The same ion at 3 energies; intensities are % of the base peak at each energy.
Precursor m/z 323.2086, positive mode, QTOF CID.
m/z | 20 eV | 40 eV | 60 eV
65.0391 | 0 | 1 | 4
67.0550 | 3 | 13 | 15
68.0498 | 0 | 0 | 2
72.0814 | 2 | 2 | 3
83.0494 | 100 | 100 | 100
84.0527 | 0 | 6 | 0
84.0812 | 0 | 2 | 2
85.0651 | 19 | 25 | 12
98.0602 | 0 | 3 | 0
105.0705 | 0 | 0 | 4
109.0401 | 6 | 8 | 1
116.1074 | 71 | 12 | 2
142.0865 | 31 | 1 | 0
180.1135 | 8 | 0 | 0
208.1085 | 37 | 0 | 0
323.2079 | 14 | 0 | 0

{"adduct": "[M+H]+", "formula": "C16H26N4O3", "smiles": "C(=O)(NC(c1nc(C2CC2)no1)C(C)C)N(C)C1CCOCC1"}
